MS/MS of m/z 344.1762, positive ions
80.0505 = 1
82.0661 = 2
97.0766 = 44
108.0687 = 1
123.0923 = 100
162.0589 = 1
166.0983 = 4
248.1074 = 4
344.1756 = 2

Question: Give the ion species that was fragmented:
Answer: [M+H]+
Question: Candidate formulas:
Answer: C11H26FN5O4S (-0.1 ppm), C14H23ClFN7 (+0.5 ppm), C14H25N5O3S (+3.2 ppm), C14H25F4N3S (-4.7 ppm); 42 CHNOPSFCl formulas within 10 ppm
Question: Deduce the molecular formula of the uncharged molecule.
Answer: C14H25N5O3S
Question: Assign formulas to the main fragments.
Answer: 166.0983 C8H12N3O+; 123.0923 C7H11N2+; 97.0766 C5H9N2+
Question: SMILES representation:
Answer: Cc1c(C(C)NC(=O)NC2CCN(S(C)(=O)=O)CC2)cnn1C
Question: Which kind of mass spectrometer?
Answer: Bruker timsTOF Pro 2
Question: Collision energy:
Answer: 20/40/60 eV combined
Question: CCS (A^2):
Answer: 171.2
